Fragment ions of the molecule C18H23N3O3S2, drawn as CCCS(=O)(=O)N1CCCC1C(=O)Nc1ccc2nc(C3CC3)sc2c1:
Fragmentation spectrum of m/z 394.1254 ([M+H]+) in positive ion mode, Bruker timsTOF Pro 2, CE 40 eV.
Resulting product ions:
394.127[24.6] <C18H24N3O3S2+>
288.118[8.0] <C15H18N3OS+>
286.101[2.3] <C15H16N3OS+>
217.044[100.0] <C11H9N2OS+>
190.057[27.2] <C10H10N2S+>
176.075[4.5] <C7H14NO2S+>
70.067[2.1] <C4H8N+>
Ion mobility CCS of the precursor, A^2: 200.1
